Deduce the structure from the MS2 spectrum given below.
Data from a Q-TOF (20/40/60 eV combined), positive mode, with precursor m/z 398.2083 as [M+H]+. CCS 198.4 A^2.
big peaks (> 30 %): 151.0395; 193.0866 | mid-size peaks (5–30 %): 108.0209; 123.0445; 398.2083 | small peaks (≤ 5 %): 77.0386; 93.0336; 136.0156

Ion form [M+H]+; neutral M computed as 398.2083 - 1.0073 = 397.2010.
With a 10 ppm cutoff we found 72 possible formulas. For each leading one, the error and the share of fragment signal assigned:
C15H27N9O2S +0.5 ppm, 100%
C19H28FN3O5 -0.7 ppm, 100%
C20H32NO5P -2.0 ppm, 100%
C22H27N3O4 +2.2 ppm, 100%
C21H32ClNO4 -2.4 ppm, 100%
Tie-break: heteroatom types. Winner C22H27N3O4 (+2.2 ppm, RDBE 11); runner-up C15H27N9O2S needs more element kinds.
Explained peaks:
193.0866 C11H13O3+, loss of C11H15N3O
151.0395 C8H7O3+, loss of C14H21N3O
123.0445 C7H7O2+, loss of C15H21N3O2
Cleavage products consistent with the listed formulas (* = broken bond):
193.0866 *C(=O)c1ccc(OC(C)C)c(OC)c1
151.0395 *Oc1ccc(C(*)=O)cc1OC
123.0445 *Oc1ccc(*)cc1OC
Result: 1-[3-methoxy-4-(propan-2-yloxy)benzoyl]-N-(pyridin-2-yl)piperidine-4-carboxamide | C22H27N3O4 | COc1cc(C(=O)N2CCC(C(=O)Nc3ccccn3)CC2)ccc1OC(C)C
